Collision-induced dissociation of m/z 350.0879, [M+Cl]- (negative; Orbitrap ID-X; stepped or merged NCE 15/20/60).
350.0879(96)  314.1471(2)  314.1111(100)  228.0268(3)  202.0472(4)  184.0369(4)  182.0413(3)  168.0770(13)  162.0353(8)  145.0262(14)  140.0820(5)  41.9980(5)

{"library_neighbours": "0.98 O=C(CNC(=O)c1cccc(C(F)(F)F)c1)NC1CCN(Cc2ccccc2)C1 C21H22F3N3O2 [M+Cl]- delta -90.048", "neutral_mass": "315.1195", "formula": "C14H16F3N3O2", "fragments": "314.1111 C14H15F3N3O2-; 168.0770 C7H10N3O2-; 145.0262 C7H4F3-; 140.0820 C6H10N3O-; 41.9980 CNO-", "rdbe": "7", "groups": "amide; secondary amine; benzene ring; pyrrolidine; trifluoromethyl", "smiles": "O=C(CNC(=O)c1cccc(C(F)(F)F)c1)NC1CCNC1"}
